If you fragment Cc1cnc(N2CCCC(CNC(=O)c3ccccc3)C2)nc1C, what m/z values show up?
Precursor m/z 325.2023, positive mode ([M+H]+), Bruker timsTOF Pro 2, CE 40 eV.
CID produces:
325.203	13
204.150	27
202.135	6
190.134	11
176.119	8
162.103	3
150.103	51
136.087	18
124.087	4
118.066	3
105.034	100
91.055	2
77.039	18
CCS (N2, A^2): 180.2
